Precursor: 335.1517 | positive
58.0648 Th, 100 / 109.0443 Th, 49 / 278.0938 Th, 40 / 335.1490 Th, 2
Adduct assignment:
[M+H]+
Which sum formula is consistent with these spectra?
C16H19FN4O3
Fragment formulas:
278.0938 C13H13FN3O3+, 109.0443 C7H6F+, 58.0648 C3H8N+
Groups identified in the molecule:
amide, primary amine, benzene ring, pyrimidine, aryl fluoride
Molecular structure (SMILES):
Cn1c(C(C)(C)N)nc(C(=O)NCc2ccc(F)cc2)c(O)c1=O
MS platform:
Orbitrap ID-X
Which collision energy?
NCE 20%
